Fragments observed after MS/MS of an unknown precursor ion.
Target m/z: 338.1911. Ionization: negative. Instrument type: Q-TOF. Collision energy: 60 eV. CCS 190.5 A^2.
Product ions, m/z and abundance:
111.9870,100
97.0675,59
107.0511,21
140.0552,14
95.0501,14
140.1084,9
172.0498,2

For [M-H]- the neutral molecule weighs 338.1911 + 1.0073 = 339.1984.
Within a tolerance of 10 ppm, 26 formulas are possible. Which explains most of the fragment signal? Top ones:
C17H29N3O2S +1.0 ppm, 99%
C14H27F2N3O4 +4.2 ppm, 90%
C10H26FN9OS +5.5 ppm, 99%
Candidate C17H29N3O2S preferred (+1.0 ppm, RDBE 5); candidates such as C10H26FN9OS achieve the same coverage only with more heteroatom kinds.
Peak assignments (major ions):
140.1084 C8H14NO-, loss of C9H14N2OS
140.0552 C7H10NS-, loss of C10H18N2O2
107.0511 C7H7O-, loss of C10H21N3OS
97.0675 C6H9O-, loss of C11H19N3OS
95.0501 C6H7O-, loss of C11H21N3OS
Interpreted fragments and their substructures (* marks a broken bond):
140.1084 *N(C)CC1CCCCC1O
140.0552 *c1cnc(CC(C)C)s1
97.0675 *C1CCCCC1O
Identified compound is 1-[(2-hydroxycyclohexyl)methyl]-1-methyl-3-{[2-(2-methylpropyl)-1,3-thiazol-5-yl]methyl}urea; C17H29N3O2S; CC(C)Cc1ncc(CNC(=O)N(C)CC2CCCCC2O)s1
